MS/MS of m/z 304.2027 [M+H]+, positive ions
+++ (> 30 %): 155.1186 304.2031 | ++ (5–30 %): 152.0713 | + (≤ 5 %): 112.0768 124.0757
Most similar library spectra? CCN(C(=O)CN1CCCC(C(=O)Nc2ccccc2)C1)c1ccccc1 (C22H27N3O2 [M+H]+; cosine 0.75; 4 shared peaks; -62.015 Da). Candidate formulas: C10H25N9S (+0.2 ppm), C14H26FN3O3 (-1.3 ppm), C17H25N3O2 (+2.5 ppm); 10 CHNOPSFCl formulas within 10 ppm. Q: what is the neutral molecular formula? C17H25N3O2. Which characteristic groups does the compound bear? amide; tertiary amine; benzene ring; piperidine. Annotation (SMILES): C(=O)(CN1CCCC(C(=O)NC)C1)Nc1cccc(CC)c1. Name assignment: 1-{[(3-ethylphenyl)carbamoyl]methyl}-N-methylpiperidine-3-carboxamide. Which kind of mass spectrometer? Bruker timsTOF Pro 2. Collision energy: 20 eV. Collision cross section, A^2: 180.6.
